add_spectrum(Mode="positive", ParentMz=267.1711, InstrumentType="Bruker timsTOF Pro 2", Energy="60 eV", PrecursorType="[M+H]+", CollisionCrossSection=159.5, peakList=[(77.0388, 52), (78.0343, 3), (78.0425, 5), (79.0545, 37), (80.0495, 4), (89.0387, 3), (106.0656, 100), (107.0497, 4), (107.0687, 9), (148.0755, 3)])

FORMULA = C14H22N2O3
SMILES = COCC(O)CN(C)Cc1cccc(NC(C)=O)c1
